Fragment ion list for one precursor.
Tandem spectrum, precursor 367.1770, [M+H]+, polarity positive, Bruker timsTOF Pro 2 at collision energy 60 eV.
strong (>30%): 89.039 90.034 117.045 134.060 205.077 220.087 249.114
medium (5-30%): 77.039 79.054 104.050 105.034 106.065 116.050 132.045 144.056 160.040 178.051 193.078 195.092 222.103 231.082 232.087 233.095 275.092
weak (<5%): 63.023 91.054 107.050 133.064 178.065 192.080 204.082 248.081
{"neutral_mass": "366.1692", "precursor_ion": "C20H23N4O3+", "fragments": "249.114 C15H13N4+, 232.087 C15H10N3+, 220.087 C14H10N3+, 134.060 C8H8NO+, 117.045 C7H5N2+, 106.065 C7H8N+, 90.034 C6H4N+, 89.039 C7H5+", "formula": "C20H22N4O3", "rdbe": "12", "groups": "amide, carbamate, benzene ring, pyrazole", "name": "tert-butyl N-({4-[(1H-indazol-7-yl)carbamoyl]phenyl}methyl)carbamate", "smiles": "C(=O)(NCc1ccc(C(=O)Nc2cccc3cn[nH]c23)cc1)OC(C)(C)C"}
